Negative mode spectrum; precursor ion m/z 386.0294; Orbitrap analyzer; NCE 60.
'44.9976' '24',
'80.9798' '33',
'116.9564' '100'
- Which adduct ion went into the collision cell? [M+HCOO]-
- Formula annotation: C15H16ClNO2S2
- Top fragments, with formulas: 80.9798 C4HS-
- DBE: 8
- 2D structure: O=C(NCC1(c2ccsc2)CCOCC1)c1ccc(Cl)s1
